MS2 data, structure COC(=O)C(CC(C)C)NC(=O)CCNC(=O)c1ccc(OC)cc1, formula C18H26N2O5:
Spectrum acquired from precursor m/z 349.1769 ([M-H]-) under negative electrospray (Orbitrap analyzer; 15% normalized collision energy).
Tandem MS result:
150.055 -> 1.00 | 154.086 -> 0.04 | 166.086 -> 0.79 | 189.065 -> 0.04 | 273.159 -> 0.06 | 317.148 -> 0.94.
